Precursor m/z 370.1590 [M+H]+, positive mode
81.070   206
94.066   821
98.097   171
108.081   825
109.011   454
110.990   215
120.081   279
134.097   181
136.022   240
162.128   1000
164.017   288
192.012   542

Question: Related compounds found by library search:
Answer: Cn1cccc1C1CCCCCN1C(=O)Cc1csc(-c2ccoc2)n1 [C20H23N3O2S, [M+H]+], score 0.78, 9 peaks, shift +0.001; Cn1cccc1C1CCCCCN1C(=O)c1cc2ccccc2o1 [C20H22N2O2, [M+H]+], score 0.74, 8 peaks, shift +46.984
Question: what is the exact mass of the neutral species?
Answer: 369.1511
Question: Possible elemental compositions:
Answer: C20H23N3O2S (+1.7 ppm), C12H19N9O5 (+2.2 ppm), C12H19F4N7O2 (-5.2 ppm), C15H21F2N7S (-8.1 ppm), C9H20F5N7O3 (-8.3 ppm); 76 CHNOPSFCl formulas within 10 ppm
Question: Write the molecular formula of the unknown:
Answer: C20H23N3O2S
Question: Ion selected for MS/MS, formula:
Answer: C20H24N3O2S+
Question: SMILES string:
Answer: Cn1cccc1C1CCCCCN1C(=O)Cc1coc(-c2cccs2)n1
Question: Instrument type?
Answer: Bruker timsTOF Pro 2
Question: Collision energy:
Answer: 40 eV
Question: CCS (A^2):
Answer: 182.1
